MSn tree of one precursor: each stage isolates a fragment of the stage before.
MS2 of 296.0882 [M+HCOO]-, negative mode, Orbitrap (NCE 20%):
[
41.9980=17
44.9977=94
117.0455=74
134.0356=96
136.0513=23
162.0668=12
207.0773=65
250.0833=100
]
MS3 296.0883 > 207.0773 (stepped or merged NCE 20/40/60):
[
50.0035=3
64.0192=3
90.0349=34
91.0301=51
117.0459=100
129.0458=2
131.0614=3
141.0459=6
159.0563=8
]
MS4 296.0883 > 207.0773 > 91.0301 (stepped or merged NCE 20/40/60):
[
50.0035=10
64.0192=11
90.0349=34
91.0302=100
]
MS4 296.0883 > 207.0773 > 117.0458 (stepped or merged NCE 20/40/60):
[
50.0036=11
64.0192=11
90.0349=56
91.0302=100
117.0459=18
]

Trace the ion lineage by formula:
C12H14N3O6- -(C2H3NO3)-> C10H11N2O3- -(C5H8O3)-> C5H3N2-
C12H14N3O6- -(C2H3NO3)-> C10H11N2O3- -(C3H6O3)-> C7H5N2-
Formula: C11H13N3O4
Name: 5-Ethynyl-2'-deoxycytidine
Smiles: C#Cc1cn(C2CC(O)C(CO)O2)c(=O)nc1N
